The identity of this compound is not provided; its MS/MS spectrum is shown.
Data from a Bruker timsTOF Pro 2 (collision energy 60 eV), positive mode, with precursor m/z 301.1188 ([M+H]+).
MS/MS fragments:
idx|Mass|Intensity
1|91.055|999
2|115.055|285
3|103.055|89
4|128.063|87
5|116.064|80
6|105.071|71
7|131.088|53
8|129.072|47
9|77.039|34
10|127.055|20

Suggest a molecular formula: C16H16N2O4. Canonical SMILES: COC(=O)c1cc(C(=O)NC2CCC2c2ccccc2)on1.
